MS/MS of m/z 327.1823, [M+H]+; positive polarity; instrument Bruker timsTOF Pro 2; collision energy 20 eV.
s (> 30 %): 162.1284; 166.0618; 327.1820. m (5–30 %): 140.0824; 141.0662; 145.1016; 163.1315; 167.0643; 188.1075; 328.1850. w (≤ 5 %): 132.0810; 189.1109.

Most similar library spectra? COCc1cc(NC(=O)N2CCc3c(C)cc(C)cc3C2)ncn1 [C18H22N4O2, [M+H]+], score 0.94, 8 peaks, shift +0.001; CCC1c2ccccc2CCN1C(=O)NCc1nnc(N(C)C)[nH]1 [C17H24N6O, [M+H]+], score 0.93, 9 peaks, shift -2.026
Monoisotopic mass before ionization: 326.1743
Candidate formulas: C18H22N4O2 (+2.3 ppm), C14H30O6S (-3.9 ppm), C15H23F5N2 (-9.6 ppm); 33 CHNOPSFCl formulas within 10 ppm
Assigned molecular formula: C18H22N4O2
Deduce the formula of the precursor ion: C18H23N4O2+
What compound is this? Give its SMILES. CCC1c2ccccc2CCN1C(=O)Nc1cc(COC)ncn1
